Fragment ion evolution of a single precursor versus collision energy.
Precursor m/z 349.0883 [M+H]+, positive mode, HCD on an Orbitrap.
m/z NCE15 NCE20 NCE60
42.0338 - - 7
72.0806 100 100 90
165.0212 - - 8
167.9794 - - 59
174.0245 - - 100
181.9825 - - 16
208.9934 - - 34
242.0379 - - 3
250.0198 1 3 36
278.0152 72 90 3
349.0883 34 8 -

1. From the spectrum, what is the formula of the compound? C16H17ClN4OS
2. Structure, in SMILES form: Cc1nc2sc(C(c3ccccc3Cl)N3CCCC3)c(O)n2n1
